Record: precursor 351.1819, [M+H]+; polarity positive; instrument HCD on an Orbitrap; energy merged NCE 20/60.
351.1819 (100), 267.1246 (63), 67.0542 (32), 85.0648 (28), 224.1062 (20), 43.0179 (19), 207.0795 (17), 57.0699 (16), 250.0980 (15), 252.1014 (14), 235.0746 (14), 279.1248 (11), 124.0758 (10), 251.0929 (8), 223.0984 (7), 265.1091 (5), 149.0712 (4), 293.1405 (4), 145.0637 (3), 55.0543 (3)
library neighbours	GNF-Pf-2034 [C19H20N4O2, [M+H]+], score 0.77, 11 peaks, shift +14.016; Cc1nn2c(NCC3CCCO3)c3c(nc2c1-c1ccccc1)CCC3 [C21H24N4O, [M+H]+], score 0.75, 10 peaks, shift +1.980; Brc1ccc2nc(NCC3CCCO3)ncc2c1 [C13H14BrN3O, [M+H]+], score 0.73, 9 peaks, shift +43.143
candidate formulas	C20H22N4O2 (+1.0 ppm), C17H23FN4O3 (-2.3 ppm), C12H26N6O4S (+2.9 ppm), C15H22F4N4O (+4.7 ppm); 25 CHNOPSFCl formulas within 5 ppm
formula	C20H22N4O2
diagnostic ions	57.0699 = butyl cation
groups	methoxy; aniline nitrogen; benzene ring; pyrimidine
smiles	COc1cccc(Nc2nc(NCC3CCCO3)c3ccccc3n2)c1
